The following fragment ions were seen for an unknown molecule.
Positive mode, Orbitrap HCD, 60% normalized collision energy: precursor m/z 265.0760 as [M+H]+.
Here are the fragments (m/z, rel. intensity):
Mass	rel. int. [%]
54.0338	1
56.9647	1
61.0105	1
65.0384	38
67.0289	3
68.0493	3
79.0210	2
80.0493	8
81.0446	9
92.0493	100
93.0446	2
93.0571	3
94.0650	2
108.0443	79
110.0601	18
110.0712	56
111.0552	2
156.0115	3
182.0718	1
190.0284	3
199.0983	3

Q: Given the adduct [M+H]+, what is the neutral mass? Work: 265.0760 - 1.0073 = 264.0687 Da.
17 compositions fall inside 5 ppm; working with C11H12N4O2S (+2.4 ppm; RDBE 8).
Fragment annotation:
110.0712 C5H8N3+, loss of C6H5NO2S
93.0571 C6H7N+, loss of C5H6N3O2S
92.0493 C6H6N+, loss of C5H7N3O2S
81.0446 C4H5N2+, loss of C7H8N2O2S
Portions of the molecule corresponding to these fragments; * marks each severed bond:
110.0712 *Nc1nccc(C)n1
93.0571 *c1ccc(N)cc1
92.0493 *c1ccc(N)cc1
81.0446 *c1ccnc(*)n1
Answer: sulfamerazine; C11H12N4O2S; Cc1ccnc(NS(=O)(=O)c2ccc(N)cc2)n1
How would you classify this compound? Benzenoids > Benzene and substituted derivatives > Benzenesulfonamides
